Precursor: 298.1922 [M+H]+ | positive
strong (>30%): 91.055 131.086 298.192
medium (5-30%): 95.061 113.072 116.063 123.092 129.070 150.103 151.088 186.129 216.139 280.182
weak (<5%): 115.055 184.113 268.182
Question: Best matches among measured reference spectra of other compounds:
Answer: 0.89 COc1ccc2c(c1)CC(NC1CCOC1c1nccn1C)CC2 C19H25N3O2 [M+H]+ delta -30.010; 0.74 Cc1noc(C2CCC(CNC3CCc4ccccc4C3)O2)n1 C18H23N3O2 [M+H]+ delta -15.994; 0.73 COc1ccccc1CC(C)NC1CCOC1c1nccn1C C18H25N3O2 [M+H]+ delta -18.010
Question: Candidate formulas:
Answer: C18H23N3O (+2.7 ppm), C8H24FN9S (-3.4 ppm), C13H29FNO3P (-6.7 ppm), C15H27N3OS (-8.6 ppm); 14 CHNOPSFCl formulas within 10 ppm
Question: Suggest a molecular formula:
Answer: C18H23N3O
Question: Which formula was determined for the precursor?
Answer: C18H24N3O+
Question: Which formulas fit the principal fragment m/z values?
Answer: 280.182 C18H22N3+; 131.086 C10H11+; 91.055 C7H7+
Question: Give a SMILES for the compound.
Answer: Cn1ccnc1C1OCCC1NC1CCc2ccccc2C1
Question: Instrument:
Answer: Bruker timsTOF Pro 2
Question: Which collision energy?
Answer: stepped 20/40/60 eV
Question: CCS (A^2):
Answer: 166.5
